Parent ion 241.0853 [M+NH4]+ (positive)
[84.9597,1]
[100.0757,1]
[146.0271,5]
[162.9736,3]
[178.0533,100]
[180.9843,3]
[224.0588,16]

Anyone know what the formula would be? C7H13NO5S. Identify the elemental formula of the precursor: C7H17N2O5S+. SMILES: COC1CC(C(=O)O)N(S(C)(=O)=O)C1. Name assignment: rac-(2r,4s)-1-methanesulfonyl-4-methoxypyrrolidine-2-carboxylic acid. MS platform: Orbitrap ID-X. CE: merged NCE 15/20.
